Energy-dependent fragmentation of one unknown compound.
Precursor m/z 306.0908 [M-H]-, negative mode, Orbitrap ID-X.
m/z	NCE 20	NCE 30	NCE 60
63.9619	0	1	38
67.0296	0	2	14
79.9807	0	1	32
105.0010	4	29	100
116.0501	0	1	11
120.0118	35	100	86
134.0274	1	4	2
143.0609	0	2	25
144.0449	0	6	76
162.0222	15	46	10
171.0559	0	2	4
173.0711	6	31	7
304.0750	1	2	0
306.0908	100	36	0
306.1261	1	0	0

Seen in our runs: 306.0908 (C14H16N3O3S-) tops the low-energy scan, 105.0010 (C3H5O2S-) tops the high-energy scan.
fragments	173.0711 C10H9N2O-; 162.0222 C5H8NO3S-; 143.0609 C9H7N2-; 120.0118 C3H6NO2S-; 116.0501 C8H6N-; 105.0010 C3H5O2S-; 79.9807 H2NO2S-; 67.0296 C3H3N2-
formula	C14H17N3O3S
smiles	O=S(=O)(NCC(O)c1ccc(-n2cccn2)cc1)C1CC1
